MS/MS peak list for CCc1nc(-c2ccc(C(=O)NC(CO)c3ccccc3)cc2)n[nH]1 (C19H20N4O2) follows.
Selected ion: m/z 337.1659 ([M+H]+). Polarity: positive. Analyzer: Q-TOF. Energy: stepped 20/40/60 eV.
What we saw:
77.039	8
103.055	20
117.045	7
172.088	38
174.103	31
200.083	100
217.109	44
337.166	22
Ion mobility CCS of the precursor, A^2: 190.2
